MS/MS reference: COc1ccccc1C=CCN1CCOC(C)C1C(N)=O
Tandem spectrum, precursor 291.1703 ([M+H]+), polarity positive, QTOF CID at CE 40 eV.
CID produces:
ProductMz	norm. int.	label
91.054	45.6	C7H7+
107.049	12.3	C7H7O+
115.055	19.4	C9H7+
116.062	2.0	C9H8+
117.071	17.7	C9H9+
119.087	12.4	C9H11+
128.063	4.0	C10H8+
131.049	6.8	C9H7O+
132.058	18.2	C9H8O+
145.066	2.0	C10H9O+
147.081	100.0	C10H11O+
